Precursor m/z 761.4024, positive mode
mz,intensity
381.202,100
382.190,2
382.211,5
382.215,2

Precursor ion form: [2M+H]+
Composition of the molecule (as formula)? C20H24N6O2
Which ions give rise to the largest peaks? 381.202 C20H25N6O2+
MS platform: Bruker timsTOF Pro 2
Energy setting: 20 eV
